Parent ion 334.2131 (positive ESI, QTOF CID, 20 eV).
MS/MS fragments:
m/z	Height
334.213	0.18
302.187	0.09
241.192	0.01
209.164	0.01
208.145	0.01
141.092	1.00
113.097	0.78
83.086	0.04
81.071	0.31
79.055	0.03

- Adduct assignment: [M+H]+
- Formulas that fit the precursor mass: C18H27N3O3 (+1.7 ppm), C11H24FN9O2 (+6.4 ppm), C18H30ClF2N (+7.0 ppm); 18 CHNOPSFCl formulas within 10 ppm
- Suggest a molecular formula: C18H27N3O3
- Which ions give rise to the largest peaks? 302.187 C17H24N3O2+; 141.092 C8H13O2+; 113.097 C7H13O+; 83.086 C6H11+; 81.071 C6H9+
- Which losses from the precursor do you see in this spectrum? CH4O (methanol) to 302.187
- Top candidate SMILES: COCCC1(C(=O)N2CCC(NC(=O)c3ccc[nH]3)CC2)CCC1
- Compound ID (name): N-{1-[1-(2-methoxyethyl)cyclobutanecarbonyl]piperidin-4-yl}-1H-pyrrole-2-carboxamide
